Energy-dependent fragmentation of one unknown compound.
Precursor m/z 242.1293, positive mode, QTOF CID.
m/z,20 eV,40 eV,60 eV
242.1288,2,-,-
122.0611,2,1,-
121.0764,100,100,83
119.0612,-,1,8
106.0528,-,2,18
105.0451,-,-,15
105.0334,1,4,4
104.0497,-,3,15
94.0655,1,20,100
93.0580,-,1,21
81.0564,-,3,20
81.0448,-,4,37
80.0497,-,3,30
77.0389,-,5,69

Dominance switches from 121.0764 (C7H9N2+) to 94.0655 (C6H8N+) across the collision energy range.
ADDUCT: [M+H]+
FRAGMENTS: 121.0764 C7H9N2+; 106.0528 C6H6N2+; 105.0451 C6H5N2+; 104.0497 C7H6N+; 94.0655 C6H8N+; 93.0580 C6H7N+; 81.0564 C5H7N+; 81.0448 C4H5N2+
FORMULA: C14H15N3O
SMILES: O=C(NC1CCCc2cn[nH]c21)c1ccccc1
NAME: N-(4,5,6,7-tetrahydro-1H-indazol-7-yl)benzamide
